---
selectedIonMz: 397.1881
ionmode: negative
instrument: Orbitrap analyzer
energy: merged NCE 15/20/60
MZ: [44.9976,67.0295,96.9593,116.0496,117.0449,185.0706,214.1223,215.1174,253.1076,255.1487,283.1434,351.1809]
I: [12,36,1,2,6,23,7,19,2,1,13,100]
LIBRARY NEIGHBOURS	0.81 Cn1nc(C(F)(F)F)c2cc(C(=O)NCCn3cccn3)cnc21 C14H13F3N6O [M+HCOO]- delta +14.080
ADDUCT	[M+HCOO]-
CANDIDATE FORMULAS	C20H24N4O2 (-0.1 ppm), C17H33FO2S2 (-2.0 ppm), C17H25FN4O3 (-3.3 ppm), C18H29N2O3P (-4.8 ppm); 20 CHNOPSFCl formulas within 5 ppm
FORMULA	C20H24N4O2
PRECURSOR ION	C21H25N4O4-
SMILES	Cc1oc(-c2ccc(NC(=O)CC(C)(C)C)cc2)nc1Cn1cccn1
NAME	3,3-DIMETHYL-N-(4-{5-METHYL-4-[(1H-PYRAZOL-1-YL)METHYL]-1,3-OXAZOL-2-YL}PHENYL)BUTANAMIDE
